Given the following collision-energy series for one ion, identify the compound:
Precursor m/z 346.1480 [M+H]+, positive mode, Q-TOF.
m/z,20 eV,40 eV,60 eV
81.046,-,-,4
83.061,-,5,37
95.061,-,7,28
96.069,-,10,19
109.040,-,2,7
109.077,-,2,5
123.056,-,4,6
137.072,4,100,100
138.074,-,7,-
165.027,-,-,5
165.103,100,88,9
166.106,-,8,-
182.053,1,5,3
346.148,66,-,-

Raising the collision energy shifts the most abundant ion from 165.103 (C9H13N2O+) to 137.072 (C7H9N2O+).
fragments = 165.103 C9H13N2O+; 137.072 C7H9N2O+; 83.061 C4H7N2+
formula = C17H17F2N5O
smiles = Cn1ccnc1C1OCCCC1Nc1ncnc2cc(F)c(F)cc12
name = 6,7-difluoro-N-[(2S,3S)-2-(1-methyl-1H-imidazol-2-yl)oxan-3-yl]quinazolin-4-amine
